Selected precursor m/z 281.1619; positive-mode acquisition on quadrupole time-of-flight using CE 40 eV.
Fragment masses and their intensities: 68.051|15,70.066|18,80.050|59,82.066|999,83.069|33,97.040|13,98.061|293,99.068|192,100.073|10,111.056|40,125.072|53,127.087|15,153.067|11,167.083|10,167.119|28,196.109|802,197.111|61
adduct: [M+H]+
formula: C13H20N4O3
smiles: Cn1cc(OC2CN(CC(=O)NC3CC3)CC2O)cn1
name: N-cyclopropyl-2-[(3R,4R)-3-hydroxy-4-[(1-methyl-1H-pyrazol-4-yl)oxy]pyrrolidin-1-yl]acetamide
